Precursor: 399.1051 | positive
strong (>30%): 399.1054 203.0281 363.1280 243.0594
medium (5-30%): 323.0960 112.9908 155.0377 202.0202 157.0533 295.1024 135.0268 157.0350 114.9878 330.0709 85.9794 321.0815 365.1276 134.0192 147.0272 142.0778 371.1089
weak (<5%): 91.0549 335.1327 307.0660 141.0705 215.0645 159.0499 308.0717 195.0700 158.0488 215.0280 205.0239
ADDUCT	[M+H]+
NEUTRAL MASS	398.0968
FORMULA	C20H19ClN4OS
PRECURSOR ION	C20H20ClN4OS+
NEUTRAL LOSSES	ClH (hydrogen chloride) to 363.1280
GROUPS	amide, benzene ring, thiazole, pyrimidine, aryl chloride
SMILES	C=CCN(C(=O)c1nc(C(C)C)ncc1Cl)c1nc(-c2ccccc2)cs1
INSTRUMENT	Bruker timsTOF Pro 2
COLLISION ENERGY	stepped 20/40/60 eV
CCS	195.5
